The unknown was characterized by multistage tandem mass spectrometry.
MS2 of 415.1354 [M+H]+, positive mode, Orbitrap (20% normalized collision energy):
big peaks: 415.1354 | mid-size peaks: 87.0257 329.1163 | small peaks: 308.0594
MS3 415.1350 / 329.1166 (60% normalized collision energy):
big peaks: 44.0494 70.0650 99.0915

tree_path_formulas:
C18H27N2O5S2+, minus C4H6S gives C14H21N2O5S+
formula	C18H26N2O5S2
smiles	COC(=O)c1ccc(OC)c(S(=O)(=O)N2CCCN(C3CCSC3)CC2)c1
